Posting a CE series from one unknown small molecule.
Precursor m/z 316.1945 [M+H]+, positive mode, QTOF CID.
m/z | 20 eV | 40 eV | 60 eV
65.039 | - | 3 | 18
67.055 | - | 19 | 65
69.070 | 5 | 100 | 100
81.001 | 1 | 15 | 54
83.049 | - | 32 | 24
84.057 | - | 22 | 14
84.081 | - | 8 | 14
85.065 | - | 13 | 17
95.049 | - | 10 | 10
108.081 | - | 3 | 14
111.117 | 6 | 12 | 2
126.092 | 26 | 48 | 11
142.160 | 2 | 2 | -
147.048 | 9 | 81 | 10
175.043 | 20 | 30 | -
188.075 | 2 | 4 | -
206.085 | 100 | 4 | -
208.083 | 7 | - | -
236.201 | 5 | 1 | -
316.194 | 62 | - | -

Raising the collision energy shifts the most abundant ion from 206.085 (C8H16NO3S+) to 69.070 (C5H9+).
fragments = 206.085 C8H16NO3S+, 175.043 C7H11O3S+, 147.048 C6H11O2S+, 126.092 C7H12NO+, 111.117 C8H15+, 108.081 C7H10N+, 95.049 C6H7O+, 85.065 C5H9O+
formula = C16H29NO3S
smiles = CN(C(=O)CC1(CS(C)(=O)=O)CC1)C1CCCCCCC1
name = N-cyclooctyl-2-[1-(methanesulfonylmethyl)cyclopropyl]-N-methylacetamide
